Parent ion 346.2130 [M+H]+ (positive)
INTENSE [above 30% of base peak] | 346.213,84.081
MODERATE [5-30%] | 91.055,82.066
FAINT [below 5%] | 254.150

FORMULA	C19H27N3O3
SMILES	CN1CCCC1C(=O)N1CCN(C(=O)COCc2ccccc2)CC1
INSTRUMENT	Bruker timsTOF Pro 2
COLLISION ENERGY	stepped 20/40/60 eV
CCS	173.4
